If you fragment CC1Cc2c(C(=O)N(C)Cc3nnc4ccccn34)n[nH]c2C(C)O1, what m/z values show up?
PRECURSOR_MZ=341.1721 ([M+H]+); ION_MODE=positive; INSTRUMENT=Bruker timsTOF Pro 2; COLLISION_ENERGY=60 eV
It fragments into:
dominant [above 30% of base peak]: 78.0340 132.0562 135.0559 179.0822
intermediate [5-30%]: 67.0181 77.0389 120.0560
minor [below 5%]: 80.0495 93.0451 104.0499
